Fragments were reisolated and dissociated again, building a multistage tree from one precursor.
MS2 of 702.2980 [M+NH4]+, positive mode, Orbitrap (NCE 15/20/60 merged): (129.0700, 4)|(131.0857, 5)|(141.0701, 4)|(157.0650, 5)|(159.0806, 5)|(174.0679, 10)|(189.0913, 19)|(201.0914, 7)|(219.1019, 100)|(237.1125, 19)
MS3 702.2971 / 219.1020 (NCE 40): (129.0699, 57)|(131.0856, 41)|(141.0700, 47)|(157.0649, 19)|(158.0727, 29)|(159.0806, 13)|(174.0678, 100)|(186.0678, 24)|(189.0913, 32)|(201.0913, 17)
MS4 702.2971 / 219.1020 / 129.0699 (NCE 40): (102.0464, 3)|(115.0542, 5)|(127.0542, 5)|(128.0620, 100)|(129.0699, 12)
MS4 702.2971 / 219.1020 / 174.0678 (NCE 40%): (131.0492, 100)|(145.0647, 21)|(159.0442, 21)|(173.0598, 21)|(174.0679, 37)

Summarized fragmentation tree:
C32H48NO16+, minus C19H33NO13 gives C13H15O3+, minus C3H6O3 gives C10H9+
C32H48NO16+, minus C19H33NO13 gives C13H15O3+, minus C2H5O gives C11H10O2+
Formula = C32H44O16
Class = Lignans, neolignans and related compounds / Lignan glycosides
Np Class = Shikimates and Phenylpropanoids; Lignans; Furanoid lignans
Name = Clemastanin B
Smiles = COc1cc(CC2COC(c3ccc(OC4OC(CO)C(O)C(O)C4O)c(OC)c3)C2CO)ccc1OC1OC(CO)C(O)C(O)C1O
Reported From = Sedum sarmentosum
